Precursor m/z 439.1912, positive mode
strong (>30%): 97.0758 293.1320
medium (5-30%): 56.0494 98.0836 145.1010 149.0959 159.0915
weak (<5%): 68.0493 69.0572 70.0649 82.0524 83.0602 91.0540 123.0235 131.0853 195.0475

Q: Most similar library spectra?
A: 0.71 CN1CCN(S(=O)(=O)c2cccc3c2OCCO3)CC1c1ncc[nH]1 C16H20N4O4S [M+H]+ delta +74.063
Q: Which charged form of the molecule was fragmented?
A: [M+H]+
Q: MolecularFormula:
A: C22H26N6O2S
Q: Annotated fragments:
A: 293.1320 C15H21N2O2S+, 98.0836 C5H10N2+, 97.0758 C5H9N2+, 91.0540 C7H7+, 56.0494 C3H6N+
Q: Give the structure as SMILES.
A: O=S(=O)(c1ccc2c(c1)CCCC2)N1CCN(Cc2nnnn2-c2ccccc2)CC1
Q: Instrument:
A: Orbitrap ID-X
Q: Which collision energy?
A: 60% (normalized)
